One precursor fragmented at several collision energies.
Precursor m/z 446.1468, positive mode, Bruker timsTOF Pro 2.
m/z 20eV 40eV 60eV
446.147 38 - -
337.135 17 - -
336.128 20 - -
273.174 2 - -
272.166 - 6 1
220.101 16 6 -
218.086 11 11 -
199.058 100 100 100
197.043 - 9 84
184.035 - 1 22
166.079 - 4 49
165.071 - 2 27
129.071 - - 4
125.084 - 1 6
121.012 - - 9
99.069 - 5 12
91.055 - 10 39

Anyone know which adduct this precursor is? [M+H]+
Fragment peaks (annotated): 337.135 C17H23NO4S+; 336.128 C17H22NO4S+; 220.101 C9H18NO3S+; 218.086 C9H16NO3S+; 199.058 C13H11S+; 197.043 C13H9S+; 99.069 C5H9NO+; 91.055 C7H7+
Chemical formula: C23H27NO4S2
Top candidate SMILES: O=C(C(Sc1ccccc1)c1ccccc1)N(CC1CCCO1)C1CCS(=O)(=O)C1
